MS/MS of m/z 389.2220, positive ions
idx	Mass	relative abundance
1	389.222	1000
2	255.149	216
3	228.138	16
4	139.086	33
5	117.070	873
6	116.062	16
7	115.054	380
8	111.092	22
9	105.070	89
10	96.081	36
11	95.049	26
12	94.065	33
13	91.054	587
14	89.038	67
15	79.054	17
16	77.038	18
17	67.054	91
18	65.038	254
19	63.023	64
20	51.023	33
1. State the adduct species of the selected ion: [M+H]+
2. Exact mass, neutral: 388.2151
3. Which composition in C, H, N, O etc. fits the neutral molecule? C25H28N2O2
4. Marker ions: 91.054 = benzyl/tropylium
5. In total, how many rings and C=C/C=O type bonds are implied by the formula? 13
6. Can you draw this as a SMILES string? c1ccc(CC2COC(C3(C4=NC(Cc5ccccc5)CO4)CCCC3)=N2)cc1
7. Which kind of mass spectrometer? Orbitrap ID-X, MSn scans merged into one pseudo-MS2
8. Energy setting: stepped or merged NCE 20/40/45/60
